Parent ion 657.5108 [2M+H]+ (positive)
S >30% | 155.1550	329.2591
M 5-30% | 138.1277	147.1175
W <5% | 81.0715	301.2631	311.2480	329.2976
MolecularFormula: C21H32N2O. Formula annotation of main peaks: 329.2591 C21H33N2O+; 155.1550 C9H19N2+; 147.1175 C11H15+; 138.1277 C9H16N+. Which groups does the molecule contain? amide; secondary amine; benzene ring; piperidine; pyrrolidine. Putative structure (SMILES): CC(C)Cc1ccc(CC(=O)N2CCC(C3CCNC3)CC2)cc1. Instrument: Bruker timsTOF Pro 2. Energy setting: 60 eV. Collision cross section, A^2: 263.1.
